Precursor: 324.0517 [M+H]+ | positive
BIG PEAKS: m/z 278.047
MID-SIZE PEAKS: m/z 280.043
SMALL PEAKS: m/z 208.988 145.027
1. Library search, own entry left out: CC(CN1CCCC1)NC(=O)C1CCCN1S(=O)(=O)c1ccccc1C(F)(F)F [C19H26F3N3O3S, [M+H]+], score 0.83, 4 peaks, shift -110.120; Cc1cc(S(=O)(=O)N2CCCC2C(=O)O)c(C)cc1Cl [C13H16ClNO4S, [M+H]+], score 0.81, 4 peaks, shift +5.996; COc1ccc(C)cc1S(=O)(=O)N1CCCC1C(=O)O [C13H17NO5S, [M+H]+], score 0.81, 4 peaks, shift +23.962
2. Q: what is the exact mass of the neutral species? 323.0439
3. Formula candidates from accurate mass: C12H12F3NO4S (+1.6 ppm), C12H15F2NO3S2 (-5.3 ppm), C14H11ClFN3O3 (-8.9 ppm), C11H18NO4PS2 (+9.1 ppm); 84 CHNOPSFCl formulas within 10 ppm
4. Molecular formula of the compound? C12H12F3NO4S
5. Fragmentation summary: 278.047 C11H11F3NO2S+, 208.988 C7H4F3O2S+
6. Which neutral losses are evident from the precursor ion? CH2O2 (formic acid (or H2O + CO)) to 278.047
7. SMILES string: C1(C(=O)O)CCCN1S(=O)(=O)c1ccccc1C(F)(F)F
8. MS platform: Bruker timsTOF Pro 2
9. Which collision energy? 20 eV
10. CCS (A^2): 154.3
